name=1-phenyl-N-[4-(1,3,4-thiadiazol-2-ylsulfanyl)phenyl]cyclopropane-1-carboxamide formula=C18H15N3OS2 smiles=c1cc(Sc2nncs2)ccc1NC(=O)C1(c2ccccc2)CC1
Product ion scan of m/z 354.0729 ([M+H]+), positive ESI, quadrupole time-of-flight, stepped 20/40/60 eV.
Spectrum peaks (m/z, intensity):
79.0291	2
91.0545	21	C7H7+
105.0451	6
115.0546	43	C9H7+
117.0703	100	C9H9+
132.0562	4
145.0649	5	C10H9O+
180.0813	3	C13H10N+
208.0763	8	C14H10NO+
236.1075	2	C16H14NO+
237.1146	5	C16H15NO+
276.0262	3	C12H10N3OS2+
326.0786	3	C17H16N3S2+
354.0741	79	C18H16N3OS2+
Ion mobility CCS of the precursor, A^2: 190.9
